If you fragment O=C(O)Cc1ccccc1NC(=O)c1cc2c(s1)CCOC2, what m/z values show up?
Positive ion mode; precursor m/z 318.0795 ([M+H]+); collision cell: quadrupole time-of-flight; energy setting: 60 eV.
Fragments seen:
109.011 (650), 134.062 (24), 137.007 (999), 167.017 (109)
Collision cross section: 173.0
